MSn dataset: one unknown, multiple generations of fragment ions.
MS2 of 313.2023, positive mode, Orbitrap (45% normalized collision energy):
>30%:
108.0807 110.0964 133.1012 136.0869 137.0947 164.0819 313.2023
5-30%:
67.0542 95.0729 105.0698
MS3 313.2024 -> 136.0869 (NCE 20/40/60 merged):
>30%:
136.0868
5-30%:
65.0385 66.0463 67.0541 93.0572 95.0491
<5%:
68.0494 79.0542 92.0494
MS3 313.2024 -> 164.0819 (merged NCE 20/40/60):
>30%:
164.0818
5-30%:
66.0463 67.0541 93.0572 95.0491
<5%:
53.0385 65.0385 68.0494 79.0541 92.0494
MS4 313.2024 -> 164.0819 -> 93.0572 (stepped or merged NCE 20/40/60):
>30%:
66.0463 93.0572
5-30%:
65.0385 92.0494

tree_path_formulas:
C18H25N4O+ -(C11H15NO)-> C7H10N3+
C18H25N4O+ -(C10H15N)-> C8H10N3O+ -(C2H3N2O)-> C6H7N+
Adduct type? [M+H]+
Determine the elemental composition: C18H24N4O
Substance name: N-[2-(4-ethylphenyl)ethyl]-1-methyl-4,5,6,7-tetrahydro-1H-1,2,3-benzotriazole-7-carboxamide
Connectivity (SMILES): CCc1ccc(CCNC(=O)C2CCCc3nnn(C)c32)cc1
